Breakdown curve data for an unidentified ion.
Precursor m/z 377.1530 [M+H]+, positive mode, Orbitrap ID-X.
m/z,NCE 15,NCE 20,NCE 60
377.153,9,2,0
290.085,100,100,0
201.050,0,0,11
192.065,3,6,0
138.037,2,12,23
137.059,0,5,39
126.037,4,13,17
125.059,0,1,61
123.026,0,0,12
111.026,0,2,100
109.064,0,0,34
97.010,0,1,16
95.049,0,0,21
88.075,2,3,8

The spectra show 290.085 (C15H16NO3S+) as the strongest signal at low energy, with 111.026 (C6H7S+) taking its place at high energy.
Q: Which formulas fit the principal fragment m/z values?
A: 290.085 C15H16NO3S+, 138.037 C7H8NS+, 137.059 C8H9O2+, 126.037 C6H8NS+, 125.059 C7H9O2+, 123.026 C7H7S+, 111.026 C6H7S+, 109.064 C7H9O+
Q: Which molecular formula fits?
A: C19H24N2O4S
Q: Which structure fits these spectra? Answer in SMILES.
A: COc1cccc(OCC(=O)NCC(c2cccs2)N2CCOCC2)c1
